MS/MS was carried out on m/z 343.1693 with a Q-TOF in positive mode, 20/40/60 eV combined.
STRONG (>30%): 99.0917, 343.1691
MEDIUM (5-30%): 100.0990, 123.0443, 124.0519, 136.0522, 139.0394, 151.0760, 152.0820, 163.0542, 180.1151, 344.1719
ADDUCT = [M+H]+
FORMULA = C16H26N2O4S
SMILES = CCOc1cc(S(=O)(=O)N2CCN(C)CC2)c(OCC)cc1C
